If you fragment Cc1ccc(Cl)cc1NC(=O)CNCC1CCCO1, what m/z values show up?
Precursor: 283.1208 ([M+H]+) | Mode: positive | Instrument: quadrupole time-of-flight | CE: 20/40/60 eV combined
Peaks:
**big peaks, above 30% of base peak** 70.065 [C4H8N+]	114.092 [C6H12NO+]
**mid-size peaks, 5-30%** 85.065 [C5H9O+]	283.121 [C14H20ClN2O2+]
**small peaks, below 5%** 67.055 [C5H7+]	83.049 [C5H7O+]	96.081 [C6H10N+]
